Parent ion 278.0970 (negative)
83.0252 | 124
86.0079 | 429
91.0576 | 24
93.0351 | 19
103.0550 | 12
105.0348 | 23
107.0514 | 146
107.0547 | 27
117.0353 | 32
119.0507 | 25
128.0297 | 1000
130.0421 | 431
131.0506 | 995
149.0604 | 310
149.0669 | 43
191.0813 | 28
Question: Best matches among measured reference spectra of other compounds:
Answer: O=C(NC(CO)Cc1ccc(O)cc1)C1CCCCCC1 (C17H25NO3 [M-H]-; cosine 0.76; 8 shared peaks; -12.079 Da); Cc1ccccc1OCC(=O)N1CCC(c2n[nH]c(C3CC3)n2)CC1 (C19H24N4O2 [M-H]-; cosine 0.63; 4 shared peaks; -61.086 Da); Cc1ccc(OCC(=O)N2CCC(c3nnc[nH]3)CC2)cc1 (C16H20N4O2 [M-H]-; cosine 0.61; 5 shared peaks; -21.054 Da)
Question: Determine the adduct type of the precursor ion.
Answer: [M-H]-
Question: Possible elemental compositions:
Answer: C13H17N3O2S (+0.5 ppm), C8H18ClN7S (+3.5 ppm), C18H14FNO (-6.0 ppm); 23 CHNOPSFCl formulas within 10 ppm
Question: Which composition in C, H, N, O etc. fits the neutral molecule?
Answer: C13H17N3O2S
Question: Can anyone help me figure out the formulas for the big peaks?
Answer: 149.0604 C9H9O2-; 131.0506 C9H7O-; 128.0297 C4H6N3S-; 117.0353 C8H5O-; 107.0514 C7H7O-
Question: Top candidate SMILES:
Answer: CCc1nsc(NC(CO)Cc2ccc(O)cc2)n1
Question: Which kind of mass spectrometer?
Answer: Bruker timsTOF Pro 2
Question: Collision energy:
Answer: 40 eV
Question: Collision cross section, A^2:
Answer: 167.4
